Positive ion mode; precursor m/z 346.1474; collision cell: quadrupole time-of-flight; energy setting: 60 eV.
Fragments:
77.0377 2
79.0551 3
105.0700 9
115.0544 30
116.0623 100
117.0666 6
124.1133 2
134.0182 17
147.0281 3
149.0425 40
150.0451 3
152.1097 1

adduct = [M+H]+
formula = C19H23NO3S
smiles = O=C(O)C1CCN(C(=O)C2CCSc3ccccc32)C2CCCC12
